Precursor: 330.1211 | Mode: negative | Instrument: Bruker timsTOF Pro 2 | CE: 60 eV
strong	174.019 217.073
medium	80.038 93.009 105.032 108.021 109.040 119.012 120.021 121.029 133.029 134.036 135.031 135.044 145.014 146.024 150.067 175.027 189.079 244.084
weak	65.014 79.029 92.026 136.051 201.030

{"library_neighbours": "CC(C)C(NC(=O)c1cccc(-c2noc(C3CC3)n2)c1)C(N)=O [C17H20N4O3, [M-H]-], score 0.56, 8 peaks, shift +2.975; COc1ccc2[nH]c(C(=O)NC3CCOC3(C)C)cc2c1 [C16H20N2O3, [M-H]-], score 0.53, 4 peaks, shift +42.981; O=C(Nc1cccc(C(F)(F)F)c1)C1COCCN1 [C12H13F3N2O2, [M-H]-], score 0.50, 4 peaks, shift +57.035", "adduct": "[M-H]-", "candidate_formulas": "C15H17N5O4 (+1.0 ppm), C16H13N9 (-3.1 ppm), C13H22FN5S2 (-5.1 ppm), C17H21ClF3N (-9.3 ppm), C18H19ClFN3 (+9.7 ppm); 52 CHNOPSFCl formulas within 10 ppm", "formula": "C15H17N5O4", "fragments": "150.067 C7H8N3O-, 120.021 C5H2N3O-, 109.040 C5H5N2O-", "groups": "carboxylic acid, amide", "smiles": "CC(C)C(NC(=O)c1cnc(C(=O)O)cn1)c1nc(C2CC2)no1"}
